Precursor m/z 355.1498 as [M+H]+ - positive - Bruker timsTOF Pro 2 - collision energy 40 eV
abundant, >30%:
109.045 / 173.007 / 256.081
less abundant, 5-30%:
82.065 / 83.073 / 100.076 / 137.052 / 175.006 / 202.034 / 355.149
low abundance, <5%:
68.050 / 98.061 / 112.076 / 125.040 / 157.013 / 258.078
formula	C17H23FN2O3S
smiles	C1CC(N2CCCCC2=O)CN(S(=O)(=O)c2c(C)cccc2F)C1
